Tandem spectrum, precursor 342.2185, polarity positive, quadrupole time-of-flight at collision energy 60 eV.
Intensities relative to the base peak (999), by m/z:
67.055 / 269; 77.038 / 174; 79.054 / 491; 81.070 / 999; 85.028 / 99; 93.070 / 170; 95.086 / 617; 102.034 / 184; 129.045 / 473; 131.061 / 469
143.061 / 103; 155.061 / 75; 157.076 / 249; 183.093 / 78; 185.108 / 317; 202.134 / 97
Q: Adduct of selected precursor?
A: [M+H]+
Q: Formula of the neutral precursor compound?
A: C20H27N3O2
Q: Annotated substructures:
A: amide; aniline nitrogen; nitrile; benzene ring; piperidine
Q: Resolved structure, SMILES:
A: N#Cc1ccc(N2CCC(NC(=O)CCC3CCC(C)O3)CC2)cc1
